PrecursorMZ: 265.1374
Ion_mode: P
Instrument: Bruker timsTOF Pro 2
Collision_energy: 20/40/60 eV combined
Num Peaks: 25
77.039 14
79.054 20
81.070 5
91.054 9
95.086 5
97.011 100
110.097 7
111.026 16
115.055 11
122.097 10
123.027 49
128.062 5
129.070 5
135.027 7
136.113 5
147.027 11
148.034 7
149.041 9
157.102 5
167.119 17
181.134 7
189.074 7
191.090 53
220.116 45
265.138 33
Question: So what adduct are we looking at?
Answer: [M+H]+
Question: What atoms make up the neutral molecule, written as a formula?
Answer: C14H20N2OS
Question: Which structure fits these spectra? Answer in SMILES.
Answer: NC(=O)CN1CCCCCC1C=Cc1cccs1
